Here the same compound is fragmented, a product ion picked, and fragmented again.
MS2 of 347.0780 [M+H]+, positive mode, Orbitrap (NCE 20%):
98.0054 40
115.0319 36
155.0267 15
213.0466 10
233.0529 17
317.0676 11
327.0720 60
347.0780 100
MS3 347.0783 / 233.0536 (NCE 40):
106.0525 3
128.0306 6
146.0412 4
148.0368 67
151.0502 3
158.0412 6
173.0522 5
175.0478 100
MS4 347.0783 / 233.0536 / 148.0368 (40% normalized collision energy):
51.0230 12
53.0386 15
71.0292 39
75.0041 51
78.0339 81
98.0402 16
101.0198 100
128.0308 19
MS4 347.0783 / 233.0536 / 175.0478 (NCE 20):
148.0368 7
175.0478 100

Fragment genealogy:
C13H14F3N4O2S+, minus C4H6N2S gives C9H8F3N2O2+, minus C2H2O2 gives C7H6F3N2+
Q: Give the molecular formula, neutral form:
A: C13H13F3N4O2S
Q: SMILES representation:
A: O=C(Cn1nc(C(F)(F)F)c2c1CCOC2)NCc1nccs1
